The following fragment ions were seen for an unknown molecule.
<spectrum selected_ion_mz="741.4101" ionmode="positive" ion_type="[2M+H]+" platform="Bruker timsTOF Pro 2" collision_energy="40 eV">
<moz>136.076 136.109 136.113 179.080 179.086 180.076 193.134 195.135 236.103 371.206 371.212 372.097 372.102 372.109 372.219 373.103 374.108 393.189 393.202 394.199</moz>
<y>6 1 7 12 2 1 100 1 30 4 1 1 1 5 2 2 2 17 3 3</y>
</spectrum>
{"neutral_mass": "370.2005", "formula": "C20H26N4O3", "rdbe": "10", "groups": "amide, urea, benzene ring, pyridine", "smiles": "CCOc1ncccc1CNC(=O)NCC(=O)Nc1c(C)cc(C)cc1C"}
